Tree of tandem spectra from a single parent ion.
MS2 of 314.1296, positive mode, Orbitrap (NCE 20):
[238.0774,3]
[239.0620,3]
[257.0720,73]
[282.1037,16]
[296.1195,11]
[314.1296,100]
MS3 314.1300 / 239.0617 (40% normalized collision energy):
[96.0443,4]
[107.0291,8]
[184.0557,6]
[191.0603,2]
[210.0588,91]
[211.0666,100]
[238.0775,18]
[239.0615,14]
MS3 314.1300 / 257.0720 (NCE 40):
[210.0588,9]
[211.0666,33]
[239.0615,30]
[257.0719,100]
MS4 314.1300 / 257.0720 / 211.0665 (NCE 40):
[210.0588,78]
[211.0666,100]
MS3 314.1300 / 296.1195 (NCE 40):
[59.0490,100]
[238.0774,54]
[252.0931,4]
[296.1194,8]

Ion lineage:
C17H17FN3O2+, minus C3H9NO gives C14H8FN2O+
C17H17FN3O2+, minus H2O gives C17H15FN3O+
Adduct: [M+H]+
Formula: C17H16FN3O2
Smiles: COCCNC(=O)c1nc2ccccn2c1-c1ccc(F)cc1
